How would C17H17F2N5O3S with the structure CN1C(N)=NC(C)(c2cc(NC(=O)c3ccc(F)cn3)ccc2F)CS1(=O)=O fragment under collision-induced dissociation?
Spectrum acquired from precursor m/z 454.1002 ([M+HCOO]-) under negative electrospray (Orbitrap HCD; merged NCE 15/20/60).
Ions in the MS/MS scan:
dominant [above 30% of base peak]: 299.0740 408.0932
intermediate [5-30%]: 78.9855 93.9964 108.0121 161.0153 202.0416 231.0367 313.0896
minor [below 5%]: 63.9620 64.9699 258.0475
